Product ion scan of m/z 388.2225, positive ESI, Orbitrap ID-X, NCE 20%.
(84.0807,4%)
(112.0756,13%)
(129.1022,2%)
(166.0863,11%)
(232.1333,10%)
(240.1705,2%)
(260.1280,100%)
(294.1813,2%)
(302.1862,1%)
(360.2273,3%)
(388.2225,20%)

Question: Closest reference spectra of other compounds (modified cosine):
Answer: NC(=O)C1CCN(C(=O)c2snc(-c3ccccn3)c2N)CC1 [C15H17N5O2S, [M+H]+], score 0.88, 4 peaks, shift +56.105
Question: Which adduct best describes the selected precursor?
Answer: [M+H]+
Question: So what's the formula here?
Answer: C21H29N3O4
Question: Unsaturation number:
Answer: 9
Question: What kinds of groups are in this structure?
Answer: amide, lactam, benzene ring, piperidine, piperazine
Question: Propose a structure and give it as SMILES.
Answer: C1CCC(C(=O)N2CCNC(=O)C2(C)C)CN1C(=O)CCOc1ccccc1
